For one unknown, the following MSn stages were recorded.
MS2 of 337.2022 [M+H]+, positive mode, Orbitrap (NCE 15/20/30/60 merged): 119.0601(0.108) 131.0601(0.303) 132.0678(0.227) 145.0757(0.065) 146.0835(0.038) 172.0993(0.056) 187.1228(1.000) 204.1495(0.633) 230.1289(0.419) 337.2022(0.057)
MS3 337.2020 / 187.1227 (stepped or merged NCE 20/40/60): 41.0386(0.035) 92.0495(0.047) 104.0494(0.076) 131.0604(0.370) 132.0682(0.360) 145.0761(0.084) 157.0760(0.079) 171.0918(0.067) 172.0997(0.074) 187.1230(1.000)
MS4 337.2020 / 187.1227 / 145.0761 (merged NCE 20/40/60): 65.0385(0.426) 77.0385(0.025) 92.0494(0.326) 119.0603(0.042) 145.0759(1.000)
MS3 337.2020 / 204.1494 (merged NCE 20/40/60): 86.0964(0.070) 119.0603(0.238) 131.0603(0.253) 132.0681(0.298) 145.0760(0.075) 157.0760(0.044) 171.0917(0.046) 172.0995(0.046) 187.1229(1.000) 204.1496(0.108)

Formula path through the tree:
C20H25N4O+, minus C8H10N2O gives C12H15N2+, minus C3H6 gives C9H9N2+
C20H25N4O+, minus C8H7NO gives C12H18N3+
Q: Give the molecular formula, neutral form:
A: C20H24N4O
Q: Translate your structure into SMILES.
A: CCC(C)C(NC(=O)NCc1ccccc1)c1nc2ccccc2[nH]1
